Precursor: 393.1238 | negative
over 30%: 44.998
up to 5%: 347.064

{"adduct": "[M+HCOO]-", "formula": "C16H20N4O3S", "smiles": "CN(C)S(=O)(=O)c1ccc(C(=O)N2CC(Cn3ccnc3)C2)cc1", "instrument": "Orbitrap ID-X", "collision_energy": "NCE 15"}
